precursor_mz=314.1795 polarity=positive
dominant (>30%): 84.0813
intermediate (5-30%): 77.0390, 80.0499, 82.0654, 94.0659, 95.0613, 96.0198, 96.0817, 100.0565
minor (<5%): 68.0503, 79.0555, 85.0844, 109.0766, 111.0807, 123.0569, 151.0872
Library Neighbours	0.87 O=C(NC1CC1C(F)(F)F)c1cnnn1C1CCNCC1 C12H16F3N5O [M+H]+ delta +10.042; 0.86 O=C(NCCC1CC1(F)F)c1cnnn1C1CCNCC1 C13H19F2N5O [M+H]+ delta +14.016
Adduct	[M+H]+
Neutral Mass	313.1714
Candidate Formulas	C13H28FNO4S (-0.3 ppm), C14H21F2N5O (+2.6 ppm), C16H27NO3S (+3.4 ppm), C10H28N5O2PS (+6.7 ppm), C13H25F2NO5 (+6.8 ppm); 20 CHNOPSFCl formulas within 10 ppm
Formula	C14H21F2N5O
Groups	amide, secondary amine, piperidine
Smiles	CC1(CCNC(=O)c2cnnn2C2CCNCC2)CC1(F)F
Instrument	Bruker timsTOF Pro 2
Collision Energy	60 eV
Ccs	174.2
